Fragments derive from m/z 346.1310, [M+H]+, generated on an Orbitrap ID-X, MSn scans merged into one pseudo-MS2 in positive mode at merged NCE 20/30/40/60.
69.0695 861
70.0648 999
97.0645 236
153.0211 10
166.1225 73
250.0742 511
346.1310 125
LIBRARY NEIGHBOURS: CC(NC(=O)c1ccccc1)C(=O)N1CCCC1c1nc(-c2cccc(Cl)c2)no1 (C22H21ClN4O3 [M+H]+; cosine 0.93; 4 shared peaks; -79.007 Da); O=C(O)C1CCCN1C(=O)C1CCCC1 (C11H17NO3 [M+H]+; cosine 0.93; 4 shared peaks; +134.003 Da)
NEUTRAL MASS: 345.1244
FORMULA: C18H20ClN3O2
PRECURSOR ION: C18H21ClN3O2+
FRAGMENTS: 250.0742 C12H13ClN3O+; 166.1225 C10H16NO+; 97.0645 C6H9O+; 70.0648 C4H8N+; 69.0695 C5H9+
DIAGNOSTIC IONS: 70.0648 = pyrrolinium (proline/pyrrolidine immonium)
NAME: 3-(3-CHLOROPHENYL)-5-(1-CYCLOPENTANECARBONYLPYRROLIDIN-2-YL)-1,2,4-OXADIAZOLE
SMILES: O=C(C1CCCC1)N1CCCC1c1nc(-c2cccc(Cl)c2)no1
